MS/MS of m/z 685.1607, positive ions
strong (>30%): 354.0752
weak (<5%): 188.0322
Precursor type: [2M+Na]+. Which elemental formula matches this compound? C17H14FNO5. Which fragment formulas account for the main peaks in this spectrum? 354.0752 C17H14FNNaO5+. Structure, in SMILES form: O=C(O)CC(NC(=O)c1cccc2c1OCO2)c1ccc(F)cc1. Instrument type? Bruker timsTOF Pro 2. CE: 20/40/60 eV combined. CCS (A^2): 256.3.
